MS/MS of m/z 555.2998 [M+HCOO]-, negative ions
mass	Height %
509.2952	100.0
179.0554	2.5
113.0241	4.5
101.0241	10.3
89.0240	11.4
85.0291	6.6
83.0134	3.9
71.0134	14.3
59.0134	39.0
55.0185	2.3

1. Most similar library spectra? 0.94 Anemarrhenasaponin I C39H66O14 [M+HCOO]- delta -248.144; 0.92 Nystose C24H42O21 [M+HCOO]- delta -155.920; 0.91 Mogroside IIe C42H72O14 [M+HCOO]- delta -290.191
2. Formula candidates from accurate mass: C28H46O6S (+0.2 ppm), C27H44FN2O4P (-1.3 ppm), C29H42N4O2S (-2.5 ppm), C24H46O11 (-4.7 ppm), C26H49ClFO4P (-4.9 ppm); 70 CHNOPSFCl formulas within 5 ppm
3. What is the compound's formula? C24H46O11
4. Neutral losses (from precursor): CH2O2 (formic acid from the adduct) to 509.2952
5. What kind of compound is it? Fatty Acyls / Fatty acyl glycosides
6. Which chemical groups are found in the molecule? alcohol, glycoside, long alkyl chain
7. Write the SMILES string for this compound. CCCCCCCCCCCCOC1OC(CO)C(OC2OC(CO)C(O)C(O)C2O)C(O)C1O
8. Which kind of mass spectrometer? Orbitrap ID-X
9. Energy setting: merged NCE 15/20/60
